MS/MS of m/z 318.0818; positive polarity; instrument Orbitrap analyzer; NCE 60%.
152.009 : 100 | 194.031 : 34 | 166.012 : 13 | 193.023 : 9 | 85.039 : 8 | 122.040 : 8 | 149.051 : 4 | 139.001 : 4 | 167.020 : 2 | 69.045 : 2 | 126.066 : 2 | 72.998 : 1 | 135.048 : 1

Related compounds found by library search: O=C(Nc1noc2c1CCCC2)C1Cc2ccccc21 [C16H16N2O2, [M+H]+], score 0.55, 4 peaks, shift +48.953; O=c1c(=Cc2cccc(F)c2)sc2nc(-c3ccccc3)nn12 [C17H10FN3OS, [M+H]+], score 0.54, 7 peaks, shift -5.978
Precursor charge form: [M+H]+
Assigned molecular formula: C14H12FN5OS
Major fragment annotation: 194.031 C9H7FN2S+, 193.023 C9H6FN2S+, 85.039 C3H5N2O+
Into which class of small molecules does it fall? Organoheterocyclic compounds > Azoles > Thiazoles
Anyone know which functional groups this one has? benzene ring; thiazole; aryl fluoride
Give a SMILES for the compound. CC(=NNc1nc(-c2ccc(F)cc2)cs1)c1nonc1C
